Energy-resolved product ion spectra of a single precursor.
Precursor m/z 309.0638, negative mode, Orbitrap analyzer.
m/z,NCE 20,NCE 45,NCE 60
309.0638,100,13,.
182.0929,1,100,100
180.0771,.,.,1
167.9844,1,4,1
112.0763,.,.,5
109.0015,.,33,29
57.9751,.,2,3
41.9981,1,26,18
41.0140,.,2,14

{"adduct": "[M-H]-", "formula": "C10H13F3N4O2S", "smiles": "O=C(Nc1nnc(C(F)(F)F)s1)N1CCC(CO)CC1"}
